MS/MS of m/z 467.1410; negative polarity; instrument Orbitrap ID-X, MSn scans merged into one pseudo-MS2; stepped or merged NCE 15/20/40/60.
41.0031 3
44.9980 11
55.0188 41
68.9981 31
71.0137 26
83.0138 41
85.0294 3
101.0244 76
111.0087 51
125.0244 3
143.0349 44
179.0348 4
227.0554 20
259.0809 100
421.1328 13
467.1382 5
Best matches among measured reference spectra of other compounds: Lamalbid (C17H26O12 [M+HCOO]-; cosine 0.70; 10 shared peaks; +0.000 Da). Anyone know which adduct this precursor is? [M+HCOO]-. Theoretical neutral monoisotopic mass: 422.1424. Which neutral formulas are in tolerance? C17H26O12 (+0.9 ppm), C15H28F2O9S (+1.4 ppm), C12H28Cl2N6O6 (-4.6 ppm), C10H28FN8O3PS2 (-4.6 ppm); 104 CHNOPSFCl formulas within 5 ppm. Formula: C17H26O12. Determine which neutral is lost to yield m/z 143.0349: C12H20O10. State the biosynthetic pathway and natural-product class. Terpenoids > Monoterpenoids > Iridoids monoterpenoids. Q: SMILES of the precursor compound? COC(=O)C1=COC(OC2OC(CO)C(O)C(O)C2O)C2C(CO)C(O)C(O)C12. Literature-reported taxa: Nyctanthes arbor-tristis, Morinda coreia.
